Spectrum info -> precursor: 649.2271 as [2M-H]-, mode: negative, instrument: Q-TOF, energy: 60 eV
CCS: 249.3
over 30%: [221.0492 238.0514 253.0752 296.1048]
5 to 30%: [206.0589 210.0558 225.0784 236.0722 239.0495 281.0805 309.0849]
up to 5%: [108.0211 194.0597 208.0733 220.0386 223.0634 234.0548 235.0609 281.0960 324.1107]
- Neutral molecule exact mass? 325.1175
- Identify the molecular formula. C16H15N5O3
- Annotated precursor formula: C32H29N10O6-
- SMILES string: COc1cccc(C(=O)Nc2cccc(-c3nnn[nH]3)c2)c1OC
